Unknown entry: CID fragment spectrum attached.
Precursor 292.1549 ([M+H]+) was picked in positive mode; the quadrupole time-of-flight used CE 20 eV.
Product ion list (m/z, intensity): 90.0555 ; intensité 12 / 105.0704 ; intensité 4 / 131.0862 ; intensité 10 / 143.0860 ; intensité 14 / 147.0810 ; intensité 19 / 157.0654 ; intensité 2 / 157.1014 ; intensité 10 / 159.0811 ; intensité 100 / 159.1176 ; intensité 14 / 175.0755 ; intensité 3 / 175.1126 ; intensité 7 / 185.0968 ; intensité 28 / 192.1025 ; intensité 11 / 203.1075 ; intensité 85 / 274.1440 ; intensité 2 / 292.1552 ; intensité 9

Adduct [M+H]+ -> M = 292.1549 - 1.0073 = 291.1476 Da
17 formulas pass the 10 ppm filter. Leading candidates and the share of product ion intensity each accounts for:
C16H21NO4 +1.9 ppm, 100%
C10H22N5O3P +5.5 ppm, 88%
C9H18FN7O3 +7.2 ppm, 100%
C16H22ClN3 -8.9 ppm, 65%
Fragment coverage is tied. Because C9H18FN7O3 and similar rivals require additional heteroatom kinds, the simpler C16H21NO4 is chosen (+1.9 ppm; RDBE 7).
Assigned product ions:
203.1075 C13H15O2+, loss of C3H7NO2
185.0968 C13H13O+, loss of C3H9NO3
159.0811 C11H11O+, loss of C5H11NO3
147.0810 C10H11O+, loss of C6H11NO3
143.0860 C11H11+, loss of C5H11NO4
Parts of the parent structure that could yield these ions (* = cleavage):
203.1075 *C(=O)C1CCCOC1c1ccc(C)cc1
159.0811 *c1ccc(C2OCCCC2*)cc1
147.0810 *CCOC(*)c1ccc(C)cc1
The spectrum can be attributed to 2-{N-methyl-1-[2-(4-methylphenyl)oxan-3-yl]formamido}acetic acid, C16H21NO4, Cc1ccc(C2OCCCC2C(=O)N(C)CC(=O)O)cc1.
